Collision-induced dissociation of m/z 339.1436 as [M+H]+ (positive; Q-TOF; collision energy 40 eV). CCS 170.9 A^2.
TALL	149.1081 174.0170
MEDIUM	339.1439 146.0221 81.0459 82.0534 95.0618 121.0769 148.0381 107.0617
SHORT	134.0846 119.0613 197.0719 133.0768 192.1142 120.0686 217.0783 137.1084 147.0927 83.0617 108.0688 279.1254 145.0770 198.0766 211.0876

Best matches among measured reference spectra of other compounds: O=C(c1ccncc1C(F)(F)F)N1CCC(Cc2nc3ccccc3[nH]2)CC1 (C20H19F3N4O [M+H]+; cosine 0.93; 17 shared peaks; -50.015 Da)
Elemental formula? C16H17F3N4O
What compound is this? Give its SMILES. O=C(c1ccncc1C(F)(F)F)N1CCC(Cc2ncc[nH]2)CC1
Molecule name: 4-{4-[(1H-imidazol-2-yl)methyl]piperidine-1-carbonyl}-3-(trifluoromethyl)pyridine
